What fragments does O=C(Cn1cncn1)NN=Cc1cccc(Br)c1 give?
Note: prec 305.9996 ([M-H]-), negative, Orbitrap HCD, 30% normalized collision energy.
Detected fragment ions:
41.9983[23] <CNO->|68.0252[100] <C2H2N3->|78.9187[36] <Br->|107.0362[6] <C4H3N4->|108.0203[54] <C4H2N3O->|117.0458[4] <C7H5N2->|125.0469[17] <C4H5N4O->|168.9659[8]|
196.9720[15] <C7H6BrN2->|277.9938[6]|306.0000[46] <C11H9BrN5O->
